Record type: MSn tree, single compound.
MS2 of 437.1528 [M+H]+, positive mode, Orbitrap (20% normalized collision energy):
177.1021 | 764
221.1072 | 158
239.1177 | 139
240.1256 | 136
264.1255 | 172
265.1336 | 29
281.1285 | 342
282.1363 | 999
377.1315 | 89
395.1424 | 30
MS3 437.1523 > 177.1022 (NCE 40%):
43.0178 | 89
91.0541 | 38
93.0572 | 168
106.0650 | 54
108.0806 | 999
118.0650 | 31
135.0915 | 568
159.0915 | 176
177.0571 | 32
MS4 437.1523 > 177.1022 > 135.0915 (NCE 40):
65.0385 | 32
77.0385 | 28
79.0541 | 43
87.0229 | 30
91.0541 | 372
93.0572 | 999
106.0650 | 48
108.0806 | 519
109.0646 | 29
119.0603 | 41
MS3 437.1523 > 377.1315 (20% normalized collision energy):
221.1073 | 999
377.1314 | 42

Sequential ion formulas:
C24H25N2O4S+ -(C14H12O3S)-> C10H13N2O+ -(C2H2O)-> C8H11N2+
C24H25N2O4S+ -(C2H4O2)-> C22H21N2O2S+
- Which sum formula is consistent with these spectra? C24H24N2O4S
- SMILES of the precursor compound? CC(=O)Nc1ccc(C)cc1N(CC(=O)c1ccccc1)S(=O)(=O)c1ccc(C)cc1
